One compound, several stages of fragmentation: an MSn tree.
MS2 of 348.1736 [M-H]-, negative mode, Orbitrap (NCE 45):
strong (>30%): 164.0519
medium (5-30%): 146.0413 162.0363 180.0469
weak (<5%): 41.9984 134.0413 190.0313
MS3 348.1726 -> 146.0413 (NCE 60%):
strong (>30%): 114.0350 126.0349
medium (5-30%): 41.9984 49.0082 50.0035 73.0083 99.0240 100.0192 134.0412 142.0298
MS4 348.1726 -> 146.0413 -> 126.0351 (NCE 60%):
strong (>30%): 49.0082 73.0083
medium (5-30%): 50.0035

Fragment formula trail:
C18H23FN3O3- -(C9H18N2O3)-> C9H5FN- -(FH)-> C9H4N-
From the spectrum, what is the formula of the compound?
C18H24FN3O3
SMILES:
C1C(=O)Nc2cc(F)ccc2C1C(=O)NCCN1CCOC(C)(C)C1
